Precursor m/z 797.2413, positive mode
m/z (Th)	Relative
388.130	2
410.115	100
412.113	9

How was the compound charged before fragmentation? [2M+Na]+
Chemical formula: C19H21N3O4S
Any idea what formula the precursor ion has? C38H42N6NaO8S2+
What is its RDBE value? 11
Instrument: Bruker timsTOF Pro 2
Collision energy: 20/40/60 eV combined
Collision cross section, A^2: 271.7
